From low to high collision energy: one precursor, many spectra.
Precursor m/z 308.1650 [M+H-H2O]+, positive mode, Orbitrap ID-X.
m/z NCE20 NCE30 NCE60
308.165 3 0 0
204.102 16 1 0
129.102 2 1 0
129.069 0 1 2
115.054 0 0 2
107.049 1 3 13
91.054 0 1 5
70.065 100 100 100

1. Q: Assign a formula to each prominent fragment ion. 204.102 C12H14NO2+, 107.049 C7H7O+, 70.065 C4H8N+
2. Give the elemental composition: C20H23NO3
3. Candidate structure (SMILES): O=C(Cc1ccc(O)cc1)N1CCCC1CC(O)c1ccccc1
